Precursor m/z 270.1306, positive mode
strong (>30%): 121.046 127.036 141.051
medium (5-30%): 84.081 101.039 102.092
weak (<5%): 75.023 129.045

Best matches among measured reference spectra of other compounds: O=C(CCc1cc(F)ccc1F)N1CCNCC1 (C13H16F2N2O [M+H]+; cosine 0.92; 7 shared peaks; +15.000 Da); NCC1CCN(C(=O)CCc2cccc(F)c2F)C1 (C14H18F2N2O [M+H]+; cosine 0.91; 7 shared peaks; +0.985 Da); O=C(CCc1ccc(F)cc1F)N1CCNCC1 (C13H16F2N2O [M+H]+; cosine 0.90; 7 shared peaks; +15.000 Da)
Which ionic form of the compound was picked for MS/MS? [M+H]+
Which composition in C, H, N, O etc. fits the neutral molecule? C14H17F2NO2
Assign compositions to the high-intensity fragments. 141.051 C8H7F2+; 127.036 C7H5F2+; 102.092 C5H12NO+; 101.039 C8H5+; 84.081 C5H10N+
SMILES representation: C(CC(=O)N(CCO)C1CC1)c1c(F)cccc1F
MS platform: Bruker timsTOF Pro 2
Collision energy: 40 eV
Collision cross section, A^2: 154.8
